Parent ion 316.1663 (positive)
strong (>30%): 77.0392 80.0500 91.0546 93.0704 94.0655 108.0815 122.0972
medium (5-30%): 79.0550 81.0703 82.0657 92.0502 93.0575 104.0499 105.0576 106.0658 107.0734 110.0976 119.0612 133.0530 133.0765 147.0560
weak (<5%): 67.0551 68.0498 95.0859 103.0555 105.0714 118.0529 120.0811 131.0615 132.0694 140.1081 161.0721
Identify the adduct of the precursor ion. [M+H]+
Formula: C17H21N3O3
Fragment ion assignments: 122.0972 C8H12N+, 108.0815 C7H10N+, 77.0392 C6H5+
Name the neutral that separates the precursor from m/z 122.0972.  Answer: C9H10N2O3
What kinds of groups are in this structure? amide, lactam, alcohol, tertiary amine, benzene ring, pyrrolidine
Proposed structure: O=C1CN(C(=O)CN2CCC(O)(C3CC3)C2)c2ccccc2N1
Which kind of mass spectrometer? Bruker timsTOF Pro 2
Energy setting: 60 eV
Collision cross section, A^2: 179.3
